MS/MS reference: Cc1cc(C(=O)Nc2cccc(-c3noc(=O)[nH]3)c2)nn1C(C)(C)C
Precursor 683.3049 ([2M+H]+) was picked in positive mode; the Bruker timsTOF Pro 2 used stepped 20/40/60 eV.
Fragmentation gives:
strong (>30%): 286.094 [C13H12N5O3+] 342.157 [C17H20N5O3+]
medium (5-30%): 109.040 [C5H5N2O+]
weak (<5%): 165.104 [C9H13N2O+]
